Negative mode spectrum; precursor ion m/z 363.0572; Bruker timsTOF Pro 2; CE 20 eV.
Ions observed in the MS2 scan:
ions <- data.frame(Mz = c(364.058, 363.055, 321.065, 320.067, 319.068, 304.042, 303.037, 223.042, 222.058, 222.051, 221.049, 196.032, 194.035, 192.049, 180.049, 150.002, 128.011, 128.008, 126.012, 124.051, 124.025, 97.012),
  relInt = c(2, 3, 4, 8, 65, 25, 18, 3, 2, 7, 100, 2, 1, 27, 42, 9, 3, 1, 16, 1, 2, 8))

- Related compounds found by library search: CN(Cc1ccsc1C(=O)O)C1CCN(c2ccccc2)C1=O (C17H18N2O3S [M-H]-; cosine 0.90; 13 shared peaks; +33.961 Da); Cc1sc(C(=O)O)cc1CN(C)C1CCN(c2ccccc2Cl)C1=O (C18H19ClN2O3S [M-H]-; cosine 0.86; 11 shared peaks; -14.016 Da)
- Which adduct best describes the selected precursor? [M-H]-
- Uncharged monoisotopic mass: 364.0648
- Formulas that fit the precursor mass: C17H17ClN2O3S (-1.0 ppm), C15H11ClF2N6O (-1.7 ppm), C25H13ClO (-2.8 ppm), C17H11F3N2O4 (-7.2 ppm); 149 CHNOPSFCl formulas within 10 ppm
- Which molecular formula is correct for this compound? C17H17ClN2O3S
- Peak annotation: 319.068 C16H16ClN2OS-; 221.049 C11H10ClN2O-; 180.049 C9H10NOS-
- Which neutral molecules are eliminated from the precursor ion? CO2 (carbon dioxide) to 319.068
- Give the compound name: 4-({[1-(2-chlorophenyl)-2-oxopyrrolidin-3-yl](methyl)amino}methyl)thiophene-2-carboxylic acid
- Enter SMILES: CN(Cc1csc(C(=O)O)c1)C1CCN(c2ccccc2Cl)C1=O
